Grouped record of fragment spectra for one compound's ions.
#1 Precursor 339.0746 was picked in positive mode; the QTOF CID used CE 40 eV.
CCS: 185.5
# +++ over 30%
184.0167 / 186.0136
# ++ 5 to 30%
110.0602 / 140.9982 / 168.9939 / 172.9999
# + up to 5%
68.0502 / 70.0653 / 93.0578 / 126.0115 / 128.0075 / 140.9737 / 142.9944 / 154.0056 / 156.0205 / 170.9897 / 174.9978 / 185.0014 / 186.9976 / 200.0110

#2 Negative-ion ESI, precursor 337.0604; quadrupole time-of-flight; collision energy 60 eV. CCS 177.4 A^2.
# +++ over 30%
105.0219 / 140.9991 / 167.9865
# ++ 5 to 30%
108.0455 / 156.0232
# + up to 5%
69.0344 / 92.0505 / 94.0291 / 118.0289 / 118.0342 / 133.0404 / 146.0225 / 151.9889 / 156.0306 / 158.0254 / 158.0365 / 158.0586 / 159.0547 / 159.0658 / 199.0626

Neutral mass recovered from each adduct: 338.0673 from 339.0746 as [M+H]+, 338.0677 from 337.0604 as [M-H]-.
Which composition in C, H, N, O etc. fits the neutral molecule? C15H15ClN2O5. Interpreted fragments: from the [M-H]- precursor, 167.9865 C7H3ClNO2-; 156.0232 C7H7ClNO-; 108.0455 C6H6NO-; 92.0505 C6H6N-. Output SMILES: COc1cc(NC(=O)Cc2c(C)noc2C)c(Cl)cc1C(=O)O. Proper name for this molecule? 5-chloro-4-[2-(3,5-dimethyl-1,2-oxazol-4-yl)acetamido]-2-methoxybenzoic acid.
